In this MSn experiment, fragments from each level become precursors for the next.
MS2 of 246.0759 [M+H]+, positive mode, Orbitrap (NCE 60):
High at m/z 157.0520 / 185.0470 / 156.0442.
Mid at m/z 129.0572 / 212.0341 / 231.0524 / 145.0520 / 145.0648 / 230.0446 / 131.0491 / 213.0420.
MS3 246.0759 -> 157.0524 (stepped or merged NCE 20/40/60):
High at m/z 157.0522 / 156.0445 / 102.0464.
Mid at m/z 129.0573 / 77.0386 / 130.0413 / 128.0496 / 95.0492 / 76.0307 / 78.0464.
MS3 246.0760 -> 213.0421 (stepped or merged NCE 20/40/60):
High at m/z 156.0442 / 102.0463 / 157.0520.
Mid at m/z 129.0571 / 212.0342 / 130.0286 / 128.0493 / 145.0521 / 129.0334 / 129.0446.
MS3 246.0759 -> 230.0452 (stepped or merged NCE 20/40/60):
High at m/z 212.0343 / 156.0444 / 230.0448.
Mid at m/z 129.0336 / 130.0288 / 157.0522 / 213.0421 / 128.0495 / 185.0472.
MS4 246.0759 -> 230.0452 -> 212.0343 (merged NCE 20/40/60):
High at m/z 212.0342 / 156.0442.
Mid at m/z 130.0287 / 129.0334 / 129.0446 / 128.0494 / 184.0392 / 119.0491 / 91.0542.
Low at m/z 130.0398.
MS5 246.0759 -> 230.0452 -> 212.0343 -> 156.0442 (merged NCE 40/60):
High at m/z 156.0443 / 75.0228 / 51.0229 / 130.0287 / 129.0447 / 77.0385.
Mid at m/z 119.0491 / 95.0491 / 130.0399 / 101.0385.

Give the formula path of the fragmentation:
C13H12NO4+ -(C3H5O3)-> C10H7NO+
C13H12NO4+ -(CH5O)-> C12H7NO3+
C13H12NO4+ -(CH4)-> C12H8NO4+ -(H2O)-> C12H6NO3+ -(C2O2)-> C10H6NO+
1. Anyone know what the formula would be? C13H11NO4
2. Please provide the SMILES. COc1ccccc1-c1ccc(C(=O)O)c(=O)[nH]1
3. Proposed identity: 6-(2-methoxyphenyl)-2-oxo-1,2-dihydropyridine-3-carboxylic acid
